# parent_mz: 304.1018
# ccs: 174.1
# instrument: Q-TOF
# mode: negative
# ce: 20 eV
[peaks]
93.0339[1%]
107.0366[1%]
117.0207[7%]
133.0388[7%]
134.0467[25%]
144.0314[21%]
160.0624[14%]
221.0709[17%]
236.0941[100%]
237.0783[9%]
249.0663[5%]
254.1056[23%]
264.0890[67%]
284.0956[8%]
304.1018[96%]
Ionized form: [M-H]-. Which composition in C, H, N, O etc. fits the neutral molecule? C14H13F2N5O. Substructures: benzene ring, imidazole, pyrimidine. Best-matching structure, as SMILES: CC(Nc1ncnc2nc[nH]c12)c1ccccc1OC(F)F.
